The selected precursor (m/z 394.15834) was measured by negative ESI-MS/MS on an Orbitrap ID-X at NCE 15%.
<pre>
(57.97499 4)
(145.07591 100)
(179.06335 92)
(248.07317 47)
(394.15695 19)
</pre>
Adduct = [M-H]-
Formula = C22H25N3O2S
Smiles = Cc1cc(C)c(NC(=O)CC2SC(Nc3ccc(C)c(C)c3)=NC2=O)c(C)c1
